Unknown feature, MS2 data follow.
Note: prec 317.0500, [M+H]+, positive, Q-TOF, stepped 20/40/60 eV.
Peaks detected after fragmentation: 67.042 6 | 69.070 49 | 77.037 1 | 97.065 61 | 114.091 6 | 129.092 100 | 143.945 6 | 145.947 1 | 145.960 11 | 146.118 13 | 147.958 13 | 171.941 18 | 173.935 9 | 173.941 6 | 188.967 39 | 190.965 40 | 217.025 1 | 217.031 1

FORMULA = C12H17BrN2O3
SMILES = COC(=O)CCC(C)(C)NC(=O)c1cc(Br)c[nH]1
